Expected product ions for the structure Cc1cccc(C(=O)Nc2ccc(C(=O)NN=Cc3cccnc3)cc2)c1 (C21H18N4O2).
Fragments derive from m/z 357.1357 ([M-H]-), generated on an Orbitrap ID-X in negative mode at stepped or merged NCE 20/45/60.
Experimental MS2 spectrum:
Big peaks, >30%: [357.1345 / 210.0921]
Mid-size peaks, 5-30%: [41.9982 / 209.0846 / 253.0983 / 122.0247 / 92.0504 / 135.0563 / 91.0551 / 118.0297]
Small peaks, <5%: [235.0878 / 161.0356 / 117.0456]
